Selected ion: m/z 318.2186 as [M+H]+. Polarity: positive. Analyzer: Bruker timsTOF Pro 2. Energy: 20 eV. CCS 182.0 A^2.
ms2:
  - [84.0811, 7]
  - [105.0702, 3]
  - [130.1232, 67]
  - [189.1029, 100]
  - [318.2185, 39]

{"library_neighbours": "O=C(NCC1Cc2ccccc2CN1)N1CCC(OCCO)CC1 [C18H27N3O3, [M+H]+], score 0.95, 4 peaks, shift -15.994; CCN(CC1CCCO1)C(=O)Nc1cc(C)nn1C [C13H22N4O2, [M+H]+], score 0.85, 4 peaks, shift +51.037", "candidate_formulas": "C16H32NO3P (-2.1 ppm), C18H27N3O2 (+3.1 ppm), C8H25F2N9O2 (+4.4 ppm), C13H25F2N7 (-8.3 ppm); 13 CHNOPSFCl formulas within 10 ppm", "formula": "C18H27N3O2", "precursor_ion": "C18H28N3O2+", "fragments": "189.1029 C11H13N2O+, 130.1232 C7H16NO+, 105.0702 C8H9+, 84.0811 C5H10N+", "rdbe": "7", "smiles": "CCOC1CCN(C(=O)NCC2Cc3ccccc3CN2)CC1"}
